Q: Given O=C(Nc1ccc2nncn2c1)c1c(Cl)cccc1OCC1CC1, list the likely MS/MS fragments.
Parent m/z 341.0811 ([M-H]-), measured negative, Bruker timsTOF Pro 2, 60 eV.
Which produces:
strong (>30%): 159.0315 89.0140
medium (5-30%): 130.0177 131.0464 89.0171 131.0362 91.0302 131.0624
weak (<5%): 196.0385 222.0582 166.0431
CCS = 180.7
